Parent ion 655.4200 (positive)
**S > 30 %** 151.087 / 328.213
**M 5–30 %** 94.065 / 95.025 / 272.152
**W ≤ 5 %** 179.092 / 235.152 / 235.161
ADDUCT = [2M+H]+
NEUTRAL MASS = 327.2059
FORMULA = C18H25N5O
FRAGMENTS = 328.213 C18H26N5O+, 272.152 C14H18N5O+, 151.087 C8H11N2O+, 95.025 C4H3N2O+, 94.065 C6H8N+
SMILES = CC(C)(C)n1cc(C(=O)N2CCN(Cc3cccnc3)CC2)cn1
INSTRUMENT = Bruker timsTOF Pro 2
COLLISION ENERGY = 40 eV
CCS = 270.1
